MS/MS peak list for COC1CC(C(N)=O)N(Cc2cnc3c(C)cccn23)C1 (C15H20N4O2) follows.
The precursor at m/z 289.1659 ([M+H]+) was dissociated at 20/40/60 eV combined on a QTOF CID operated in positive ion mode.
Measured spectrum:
strong (>30%): 145.077 [C9H9N2+]
medium (5-30%): 100.077 [C5H10NO+] 133.077 [C8H9N2+]
weak (<5%): 92.051 [C6H6N+] 157.098 [C7H13N2O2+]
Collision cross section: 160.4
